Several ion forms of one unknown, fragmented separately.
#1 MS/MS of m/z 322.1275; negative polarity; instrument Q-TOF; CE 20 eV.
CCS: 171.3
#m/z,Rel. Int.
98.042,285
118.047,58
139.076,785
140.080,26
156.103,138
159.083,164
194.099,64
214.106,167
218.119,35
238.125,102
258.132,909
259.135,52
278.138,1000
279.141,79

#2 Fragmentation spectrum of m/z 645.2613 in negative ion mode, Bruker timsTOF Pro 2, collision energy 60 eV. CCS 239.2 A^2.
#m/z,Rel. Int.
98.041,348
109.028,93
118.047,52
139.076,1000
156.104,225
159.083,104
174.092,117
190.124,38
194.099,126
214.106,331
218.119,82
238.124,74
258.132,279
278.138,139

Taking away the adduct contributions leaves 323.1348 from 322.1275 as [M-H]-, 323.1343 from 645.2613 as [2M-H]-.
Determine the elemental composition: C14H20F3NO4
Formula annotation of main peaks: from the [M-H]- precursor, 278.138 C13H19F3NO2-; 258.132 C13H18F2NO2-; 238.125 C13H17FNO2-; 156.103 C8H14NO2-; 139.076 C8H11O2-
Report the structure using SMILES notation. CC1OC(C)C(C(=O)N2CCC(C(=O)O)(C(F)(F)F)C2)C1C
So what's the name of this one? 3-(trifluoromethyl)-1-(2,4,5-trimethyloxolane-3-carbonyl)pyrrolidine-3-carboxylic acid
